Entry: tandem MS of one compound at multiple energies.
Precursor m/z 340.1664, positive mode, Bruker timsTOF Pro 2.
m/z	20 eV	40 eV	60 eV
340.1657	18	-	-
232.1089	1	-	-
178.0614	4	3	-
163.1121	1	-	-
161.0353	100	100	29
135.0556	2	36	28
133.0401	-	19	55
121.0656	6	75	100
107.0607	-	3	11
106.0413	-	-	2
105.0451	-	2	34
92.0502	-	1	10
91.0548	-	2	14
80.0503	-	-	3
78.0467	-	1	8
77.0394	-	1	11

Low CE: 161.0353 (C8H5N2O2+) most intense. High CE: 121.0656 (C8H9O+) most intense.
Question: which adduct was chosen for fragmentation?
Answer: [M+H]+
Question: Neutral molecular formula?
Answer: C19H21N3O3
Question: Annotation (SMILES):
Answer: COc1ccc(CCC(C)NC(=O)c2ccc3[nH]c(=O)[nH]c3c2)cc1
